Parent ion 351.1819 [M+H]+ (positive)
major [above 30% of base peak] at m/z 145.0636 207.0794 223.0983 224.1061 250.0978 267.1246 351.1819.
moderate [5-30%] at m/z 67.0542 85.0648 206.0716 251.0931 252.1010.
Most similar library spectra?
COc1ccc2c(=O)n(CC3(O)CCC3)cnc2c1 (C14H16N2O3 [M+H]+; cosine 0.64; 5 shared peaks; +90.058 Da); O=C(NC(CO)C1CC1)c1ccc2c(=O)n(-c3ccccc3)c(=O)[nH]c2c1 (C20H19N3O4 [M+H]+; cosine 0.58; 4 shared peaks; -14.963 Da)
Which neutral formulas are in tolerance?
C11H24FN8O2P (+0.7 ppm), C20H22N4O2 (+1.0 ppm), C15H23ClN8 (+3.4 ppm); 25 CHNOPSFCl formulas within 5 ppm
Composition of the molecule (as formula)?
C20H22N4O2
What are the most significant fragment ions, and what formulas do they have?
267.1246 C15H15N4O+; 251.0931 C14H11N4O+; 250.0978 C15H12N3O+; 223.0983 C13H11N4+; 206.0716 C13H8N3+; 145.0636 C8H7N3+; 85.0648 C5H9O+; 67.0542 C5H7+
What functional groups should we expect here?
methoxy; aniline nitrogen; benzene ring; pyrimidine
Which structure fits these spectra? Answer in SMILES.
COc1cccc(Nc2nc(NCC3CCCO3)c3ccccc3n2)c1
Instrument:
Orbitrap ID-X, MSn scans merged into one pseudo-MS2
Energy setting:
stepped or merged NCE 20/40/60
